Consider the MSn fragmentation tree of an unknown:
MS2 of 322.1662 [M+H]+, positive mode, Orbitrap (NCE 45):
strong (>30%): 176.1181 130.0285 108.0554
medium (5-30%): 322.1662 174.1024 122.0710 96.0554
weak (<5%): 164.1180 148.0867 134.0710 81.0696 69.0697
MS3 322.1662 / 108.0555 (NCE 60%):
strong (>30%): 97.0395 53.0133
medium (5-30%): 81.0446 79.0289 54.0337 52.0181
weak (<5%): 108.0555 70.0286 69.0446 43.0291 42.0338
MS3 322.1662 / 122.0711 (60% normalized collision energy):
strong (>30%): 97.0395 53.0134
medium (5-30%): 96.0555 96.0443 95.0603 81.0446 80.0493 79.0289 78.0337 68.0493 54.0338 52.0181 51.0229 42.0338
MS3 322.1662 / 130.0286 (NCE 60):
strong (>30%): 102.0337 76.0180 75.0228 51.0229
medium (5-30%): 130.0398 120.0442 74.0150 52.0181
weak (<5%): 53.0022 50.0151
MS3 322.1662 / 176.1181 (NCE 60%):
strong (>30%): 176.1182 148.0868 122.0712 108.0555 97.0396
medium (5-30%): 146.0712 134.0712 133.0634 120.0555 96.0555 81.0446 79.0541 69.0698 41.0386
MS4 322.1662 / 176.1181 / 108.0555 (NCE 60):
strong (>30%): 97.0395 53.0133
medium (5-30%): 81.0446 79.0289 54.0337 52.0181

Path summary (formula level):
C18H20N5O+, minus C13H14N2O gives C5H6N3+
C18H20N5O+, minus C12H12N2O gives C6H8N3+
C18H20N5O+, minus C10H16N4 gives C8H4NO+
C18H20N5O+, minus C8H6N2O gives C10H14N3+, minus C5H8 gives C5H6N3+
formula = C18H19N5O
smiles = N#Cc1ccc(C(=O)NCC2CCN(c3ncccn3)CC2)cc1
